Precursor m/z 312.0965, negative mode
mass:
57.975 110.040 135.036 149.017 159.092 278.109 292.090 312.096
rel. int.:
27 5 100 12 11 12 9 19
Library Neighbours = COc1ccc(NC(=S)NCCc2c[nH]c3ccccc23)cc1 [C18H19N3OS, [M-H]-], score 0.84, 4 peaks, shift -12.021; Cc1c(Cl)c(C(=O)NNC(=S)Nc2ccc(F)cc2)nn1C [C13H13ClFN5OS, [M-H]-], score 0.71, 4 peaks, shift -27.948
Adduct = [M-H]-
Formula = C17H16FN3S
Fragments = 292.090 C17H14N3S-; 159.092 C10H11N2-; 149.017 C7H5N2S-; 110.040 C6H5FN-; 57.975 CNS-
Rdbe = 11
Smiles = C(CNC(=S)Nc1ccccc1F)c1c[nH]c2ccccc12
Instrument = Orbitrap ID-X
Collision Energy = NCE 15%
